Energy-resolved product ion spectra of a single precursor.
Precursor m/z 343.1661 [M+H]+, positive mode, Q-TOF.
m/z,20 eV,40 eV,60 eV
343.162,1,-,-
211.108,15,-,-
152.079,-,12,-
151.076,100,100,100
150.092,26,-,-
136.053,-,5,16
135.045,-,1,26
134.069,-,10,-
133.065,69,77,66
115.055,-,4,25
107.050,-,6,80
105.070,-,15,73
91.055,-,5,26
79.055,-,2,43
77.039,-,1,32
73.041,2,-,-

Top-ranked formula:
C19H22N2O4
Tentative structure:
COc1ccc(CNC(=O)NC2c3ccccc3CC2O)cc1OC
